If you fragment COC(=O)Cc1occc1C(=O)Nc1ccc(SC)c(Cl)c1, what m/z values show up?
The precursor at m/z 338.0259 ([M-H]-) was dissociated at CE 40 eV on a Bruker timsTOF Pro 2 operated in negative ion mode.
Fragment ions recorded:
5-30%: 105.0226 [C6H3NO-] 107.0139 [C6H3O2-] 156.9760 167.9686 [C7H3ClNS-] 234.9870 306.0001 [C14H9ClNO3S-]
above 30% of base peak: 157.9601 290.9775 [C13H6ClNO3S-]
Collision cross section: 177.8
